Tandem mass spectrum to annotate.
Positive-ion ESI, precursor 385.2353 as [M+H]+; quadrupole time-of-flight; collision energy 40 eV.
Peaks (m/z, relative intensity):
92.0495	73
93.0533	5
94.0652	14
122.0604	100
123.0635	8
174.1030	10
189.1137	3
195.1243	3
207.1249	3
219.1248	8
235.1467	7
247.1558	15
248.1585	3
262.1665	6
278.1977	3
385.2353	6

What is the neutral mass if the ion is [M+H]+? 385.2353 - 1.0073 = 384.2280 Da.
Entry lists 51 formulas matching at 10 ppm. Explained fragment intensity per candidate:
C17H29FN6O3 -1.3 ppm, 100%
C20H28N6O2 +1.7 ppm, 100%
C18H33N4O3P -2.6 ppm, 100%
C17H32N6O2S -7.1 ppm, 100%
Rather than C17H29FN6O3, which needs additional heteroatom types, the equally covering C20H28N6O2 is selected (+1.7 ppm, RDBE 10).
Main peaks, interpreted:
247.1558 C13H19N4O+, loss of C7H10N2O
174.1030 C10H12N3+, loss of C10H17N3O2
122.0604 C7H8NO+, loss of C13H21N5O
94.0652 C6H8N+, loss of C14H21N5O2
92.0495 C6H6N+, loss of C14H23N5O2
Annotation: COc1ncccc1CNC1CCN(c2nc(C(=O)N(C)C)nc(C)c2C)C1, C20H28N6O2
Exact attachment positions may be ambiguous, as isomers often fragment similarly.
